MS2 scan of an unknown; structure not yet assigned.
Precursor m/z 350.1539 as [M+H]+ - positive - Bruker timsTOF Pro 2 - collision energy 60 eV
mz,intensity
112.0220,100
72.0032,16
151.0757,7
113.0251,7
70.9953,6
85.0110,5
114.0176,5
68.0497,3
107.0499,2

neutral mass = 349.1460
precursor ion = C17H24N3O3S+
fragments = 151.0757 C9H11O2+; 112.0220 C5H6NS+
diagnostic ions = 107.0499 = hydroxybenzyl
formula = C17H23N3O3S
rdbe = 8
groups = methoxy, urea, benzene ring, thiazole
smiles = COc1ccc(CCCNC(=O)NCc2nc(C)cs2)cc1OC
